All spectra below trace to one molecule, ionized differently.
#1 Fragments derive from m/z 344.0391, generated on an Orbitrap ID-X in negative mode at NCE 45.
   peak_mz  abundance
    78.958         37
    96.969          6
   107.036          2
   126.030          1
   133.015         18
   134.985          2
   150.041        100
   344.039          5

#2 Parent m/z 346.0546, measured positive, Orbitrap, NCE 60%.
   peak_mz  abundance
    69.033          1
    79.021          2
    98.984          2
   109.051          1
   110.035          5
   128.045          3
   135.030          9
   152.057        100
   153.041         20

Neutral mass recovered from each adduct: 345.0464 from 344.0391 as [M-H]-, 345.0473 from 346.0546 as [M+H]+.
{"formula": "C10H12N5O7P", "fragments": "from the [M-H]- precursor, 96.969 H2O4P-, 78.958 O3P-", "smiles": "NC1=NC(=O)C2N=CN(C3OC4COP(=O)(O)OC4C3O)C2=N1"}
